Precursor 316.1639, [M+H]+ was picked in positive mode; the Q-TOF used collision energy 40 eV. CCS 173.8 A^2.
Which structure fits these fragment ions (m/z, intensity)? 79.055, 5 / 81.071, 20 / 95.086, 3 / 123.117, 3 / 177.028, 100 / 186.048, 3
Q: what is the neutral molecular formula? C15H20F3N3O. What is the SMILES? CC(C)C1N(C(=O)c2cc(C(F)(F)F)nn2C)CC12CCC2.
